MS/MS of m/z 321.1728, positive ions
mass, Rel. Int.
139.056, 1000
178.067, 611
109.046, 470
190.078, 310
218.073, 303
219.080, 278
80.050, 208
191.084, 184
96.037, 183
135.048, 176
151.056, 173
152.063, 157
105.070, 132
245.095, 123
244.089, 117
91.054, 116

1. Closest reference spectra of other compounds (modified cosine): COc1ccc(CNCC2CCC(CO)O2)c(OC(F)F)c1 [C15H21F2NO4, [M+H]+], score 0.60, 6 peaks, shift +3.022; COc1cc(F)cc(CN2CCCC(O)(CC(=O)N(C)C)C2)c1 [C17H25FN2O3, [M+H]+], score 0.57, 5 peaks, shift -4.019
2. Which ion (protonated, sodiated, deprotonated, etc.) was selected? [M+H]+
3. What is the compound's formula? C16H21FN4O2
4. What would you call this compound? N-[(2-fluoro-3-methoxyphenyl)methyl]-2-(methoxymethyl)-5H,6H,7H,8H-[1,2,4]triazolo[1,5-a]pyridin-6-amine
5. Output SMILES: COCc1nc2n(n1)CC(NCc1cccc(OC)c1F)CC2
6. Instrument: Bruker timsTOF Pro 2
7. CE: 60 eV
8. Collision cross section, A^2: 174.8
